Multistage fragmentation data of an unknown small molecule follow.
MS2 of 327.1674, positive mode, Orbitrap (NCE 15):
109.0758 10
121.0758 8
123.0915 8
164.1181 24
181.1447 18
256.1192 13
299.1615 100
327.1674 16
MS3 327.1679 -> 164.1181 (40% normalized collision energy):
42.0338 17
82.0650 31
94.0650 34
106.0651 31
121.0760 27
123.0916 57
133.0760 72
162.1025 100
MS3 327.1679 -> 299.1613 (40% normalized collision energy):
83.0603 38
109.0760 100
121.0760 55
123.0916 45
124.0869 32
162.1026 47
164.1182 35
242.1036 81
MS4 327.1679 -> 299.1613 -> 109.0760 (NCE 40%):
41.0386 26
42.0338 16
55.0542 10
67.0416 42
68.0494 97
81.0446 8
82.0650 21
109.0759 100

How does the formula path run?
C15H19N8O+ -(C6H5N5O)-> C9H14N3+
C15H19N8O+ -(N2)-> C15H19N6O+ -(C9H10N4O)-> C6H9N2+
Adduct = [M+H]+
Formula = C15H18N8O
Smiles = CN1CC(NC(=O)c2ccn3nnnc3c2)C(c2cncn2C)C1
